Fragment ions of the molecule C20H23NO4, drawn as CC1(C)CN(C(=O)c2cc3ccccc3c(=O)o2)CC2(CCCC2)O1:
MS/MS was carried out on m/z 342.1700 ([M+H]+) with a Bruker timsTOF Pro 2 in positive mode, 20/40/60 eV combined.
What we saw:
77.0387 3
79.0545 9
81.0702 21
89.0389 66
117.0340 23
145.0288 100
152.1431 4
173.0239 5
190.0506 3
244.0975 52
324.1599 34
342.1708 80
Collision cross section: 180.8
